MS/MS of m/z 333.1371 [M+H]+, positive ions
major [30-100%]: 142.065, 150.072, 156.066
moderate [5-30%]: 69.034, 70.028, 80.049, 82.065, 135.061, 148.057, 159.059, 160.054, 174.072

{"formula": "C16H17FN4O3", "fragments": "150.072 C9H9FN+; 148.057 C9H7FN+; 142.065 C10H8N+; 135.061 C9H8F+; 70.028 C3H4NO+; 69.034 C4H5O+", "rdbe": "10", "smiles": "O=C(c1cn(C2COCC2O)nn1)N1CCc2cc(F)ccc2C1", "instrument": "Bruker timsTOF Pro 2", "collision_energy": "40 eV", "ccs": "178.2"}
